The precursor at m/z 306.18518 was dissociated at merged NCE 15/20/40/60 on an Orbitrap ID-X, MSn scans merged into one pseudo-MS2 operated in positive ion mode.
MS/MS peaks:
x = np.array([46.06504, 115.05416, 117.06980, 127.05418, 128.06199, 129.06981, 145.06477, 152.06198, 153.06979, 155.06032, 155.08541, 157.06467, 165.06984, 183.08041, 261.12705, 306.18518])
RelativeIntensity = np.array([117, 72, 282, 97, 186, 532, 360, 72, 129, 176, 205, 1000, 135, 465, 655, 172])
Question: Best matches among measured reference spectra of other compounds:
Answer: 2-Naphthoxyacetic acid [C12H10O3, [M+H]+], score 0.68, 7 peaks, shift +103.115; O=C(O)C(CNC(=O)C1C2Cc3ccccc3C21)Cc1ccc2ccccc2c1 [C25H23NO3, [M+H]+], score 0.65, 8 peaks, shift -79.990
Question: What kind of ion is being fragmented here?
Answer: [M+H]+
Question: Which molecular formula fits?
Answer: C21H23NO
Question: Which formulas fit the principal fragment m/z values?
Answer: 261.12705 C19H17O+, 157.06467 C11H9O+, 129.06981 C10H9+
Question: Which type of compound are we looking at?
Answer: Benzenoids / Naphthalenes
Question: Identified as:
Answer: Dapoxetine
Question: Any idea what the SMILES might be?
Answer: c1(OCCC(c2ccccc2)N(C)C)cccc2ccccc12
